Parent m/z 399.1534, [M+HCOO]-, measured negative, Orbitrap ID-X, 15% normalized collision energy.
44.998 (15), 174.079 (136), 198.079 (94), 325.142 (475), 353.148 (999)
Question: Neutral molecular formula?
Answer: C16H18N8O2
Question: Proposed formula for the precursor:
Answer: C17H19N8O4-
Question: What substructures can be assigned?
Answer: amide, benzene ring
Question: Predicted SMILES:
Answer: Cn1nnnc1-c1cccc(NC(=O)c2cn(CC3(C)COC3)nn2)c1
